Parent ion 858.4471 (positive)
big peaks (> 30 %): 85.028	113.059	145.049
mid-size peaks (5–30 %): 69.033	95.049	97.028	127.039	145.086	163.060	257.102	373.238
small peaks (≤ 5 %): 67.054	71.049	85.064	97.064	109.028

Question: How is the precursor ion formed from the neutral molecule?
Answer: [M+NH4]+
Question: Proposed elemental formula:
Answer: C42H64O17
Question: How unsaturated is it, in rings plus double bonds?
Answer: 11
Question: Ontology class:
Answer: Carbohydrates and carbohydrate conjugates
Question: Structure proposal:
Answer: COC1CC(OC2CCC3(C)C(CCC45CCC(C6=CC(=O)OC6)C(C)(CCC43)C5=O)C2)OC(C)C1OC1OC(COC2OC(CO)C(O)C(O)C2O)C(O)C(O)C1O
Question: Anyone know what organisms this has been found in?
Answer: Nerium oleander
Question: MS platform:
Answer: Orbitrap ID-X
Question: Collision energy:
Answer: NCE 30
